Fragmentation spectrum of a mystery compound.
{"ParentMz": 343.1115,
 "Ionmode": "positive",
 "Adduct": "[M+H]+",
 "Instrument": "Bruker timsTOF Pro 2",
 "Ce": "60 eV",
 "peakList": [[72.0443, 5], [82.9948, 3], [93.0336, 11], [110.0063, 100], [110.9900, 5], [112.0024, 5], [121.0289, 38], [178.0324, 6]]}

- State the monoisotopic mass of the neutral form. 342.1038
- Formula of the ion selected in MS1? C18H19N2O3S+
- Assigned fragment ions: 178.0324 C9H8NOS+; 121.0289 C7H5O2+; 93.0336 C6H5O+
- Write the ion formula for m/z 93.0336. C6H5O+
- Which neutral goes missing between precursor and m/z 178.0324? C9H11NO2
- Empirical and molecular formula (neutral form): C18H18N2O3S
- Ring/double-bond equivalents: 11
- Functional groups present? amide; benzene ring; thiophene
- Putative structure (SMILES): Cc1oc(-c2ccsc2)nc1COc1ccc(C(=O)N(C)C)cc1
